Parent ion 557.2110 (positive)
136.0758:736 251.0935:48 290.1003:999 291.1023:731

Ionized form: [2M+Na]+. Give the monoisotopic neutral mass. 267.1107. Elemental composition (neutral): C13H17NO5. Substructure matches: carboxylic acid, amide, methoxy, pyrrolidine, furan. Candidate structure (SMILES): c1coc(C(=O)N2CCCC2(COC)C(=O)O)c1C. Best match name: 2-(methoxymethyl)-1-(3-methylfuran-2-carbonyl)pyrrolidine-2-carboxylic acid. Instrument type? Bruker timsTOF Pro 2. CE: 40 eV. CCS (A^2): 220.2.
